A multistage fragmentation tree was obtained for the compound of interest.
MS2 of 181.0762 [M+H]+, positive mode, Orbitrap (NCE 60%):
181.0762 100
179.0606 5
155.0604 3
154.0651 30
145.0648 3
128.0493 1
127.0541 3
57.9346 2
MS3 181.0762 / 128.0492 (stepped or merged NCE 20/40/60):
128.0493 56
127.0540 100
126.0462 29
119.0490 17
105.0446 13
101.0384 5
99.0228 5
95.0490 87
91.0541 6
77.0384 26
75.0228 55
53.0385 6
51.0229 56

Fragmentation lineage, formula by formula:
C12H9N2+, minus C3H3N gives C9H6N+
FORMULA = C12H8N2
CLASS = Organoheterocyclic compounds > Phenanthrolines
SMILES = c1cnc2c(c1)ccc1cccnc12
NAME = 1,10-phenanthroline
